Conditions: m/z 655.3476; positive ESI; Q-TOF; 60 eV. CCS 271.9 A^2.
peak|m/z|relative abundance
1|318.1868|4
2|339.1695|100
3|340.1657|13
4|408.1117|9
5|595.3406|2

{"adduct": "[2M+Na]+", "formula": "C18H24N2O3"}
